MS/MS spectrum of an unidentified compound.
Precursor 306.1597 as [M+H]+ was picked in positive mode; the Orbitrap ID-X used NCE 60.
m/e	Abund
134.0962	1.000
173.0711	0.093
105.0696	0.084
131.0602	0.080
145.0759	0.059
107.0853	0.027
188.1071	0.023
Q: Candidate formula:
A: C19H19N3O
Q: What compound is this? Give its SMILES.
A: Cc1cccc(N2CC(c3nc4ccccc4[nH]3)CC2=O)c1C
